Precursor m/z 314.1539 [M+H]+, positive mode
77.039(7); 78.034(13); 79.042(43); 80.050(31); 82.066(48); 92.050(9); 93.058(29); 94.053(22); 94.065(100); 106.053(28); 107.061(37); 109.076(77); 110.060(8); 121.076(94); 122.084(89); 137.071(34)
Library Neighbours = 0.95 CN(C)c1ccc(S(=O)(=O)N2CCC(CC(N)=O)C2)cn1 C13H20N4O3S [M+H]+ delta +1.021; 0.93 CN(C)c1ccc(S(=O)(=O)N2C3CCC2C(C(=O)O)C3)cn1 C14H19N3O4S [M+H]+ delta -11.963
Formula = C14H23N3O3S
Smiles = CN(C)c1ccc(S(=O)(=O)N(C)CCC2CCCO2)cn1
Instrument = Bruker timsTOF Pro 2
Collision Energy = 60 eV
Ccs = 173.3
